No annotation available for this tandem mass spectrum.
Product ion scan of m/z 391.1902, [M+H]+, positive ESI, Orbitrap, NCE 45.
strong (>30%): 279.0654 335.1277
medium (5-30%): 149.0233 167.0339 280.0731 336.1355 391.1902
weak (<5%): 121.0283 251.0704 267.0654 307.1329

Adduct [M+H]+ -> M = 391.1902 - 1.0073 = 390.1829 Da
Exam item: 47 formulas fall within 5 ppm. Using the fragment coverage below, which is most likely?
C23H28F2OS +0.1 ppm, 99%
C25H26O4 -0.5 ppm, 100%
C15H24F2N6O4 +0.5 ppm, 97%
C16H28FN4O4P -0.8 ppm, 91%
Coverage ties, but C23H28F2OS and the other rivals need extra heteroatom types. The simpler C25H26O4 is right (-0.5 ppm; RDBE 13).
Annotated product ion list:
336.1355 C21H20O4+, loss of C4H7
335.1277 C21H19O4+, loss of butene (C4H8)
280.0731 C17H12O4+, loss of C8H15
279.0654 C17H11O4+, loss of C8H16
Bond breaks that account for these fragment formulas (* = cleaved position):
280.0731 *Cc1cc(-c2cc(=O)c3cc(C*)c(O)cc3o2)ccc1O
279.0654 *Cc1cc(-c2cc(=O)c3cc(C*)c(O)cc3o2)ccc1O
Name: Licoflavone B; Formula: C25H26O4; SMILES: c1cc(-c2cc(=O)c3cc(CC=C(C)C)c(O)cc3o2)cc(CC=C(C)C)c1O
Pathway, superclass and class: Shikimates and Phenylpropanoids > Flavonoids
